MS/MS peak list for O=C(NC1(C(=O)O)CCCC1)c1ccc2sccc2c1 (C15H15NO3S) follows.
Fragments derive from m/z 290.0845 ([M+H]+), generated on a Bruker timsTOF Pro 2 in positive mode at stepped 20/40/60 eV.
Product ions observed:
Major [30-100%]: 161.006 [C9H5OS+], 133.011 [C8H5S+]. Moderate [5-30%]: 89.039, 84.081 [C5H10N+]. Minor [0-5%]: 135.006, 244.079 [C14H14NOS+].
CCS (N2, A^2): 164.9
